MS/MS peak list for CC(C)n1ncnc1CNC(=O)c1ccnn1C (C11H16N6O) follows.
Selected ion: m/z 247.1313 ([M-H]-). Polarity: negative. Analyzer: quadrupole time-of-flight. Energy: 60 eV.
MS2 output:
67.0316 [0.020] [C3H3N2-],
68.0252 [0.091] [C2H2N3-],
81.0457 [0.116] [C4H5N2-],
83.0614 [1.000] [C4H7N2-],
95.0356 [0.026] [C3H3N4-]
Collision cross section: 156.5
